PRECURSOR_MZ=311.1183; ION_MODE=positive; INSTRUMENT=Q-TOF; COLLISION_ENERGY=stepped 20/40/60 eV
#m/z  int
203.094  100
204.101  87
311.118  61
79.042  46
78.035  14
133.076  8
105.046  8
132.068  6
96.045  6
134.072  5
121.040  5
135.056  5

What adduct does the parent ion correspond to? [M+H]+. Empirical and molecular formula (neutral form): C13H18N4O3S. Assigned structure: CCCS(=O)(=O)Nc1c(C)nn(C)c1Oc1cccnc1. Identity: N-[1,3-dimethyl-5-(pyridin-3-yloxy)-1H-pyrazol-4-yl]propane-1-sulfonamide.
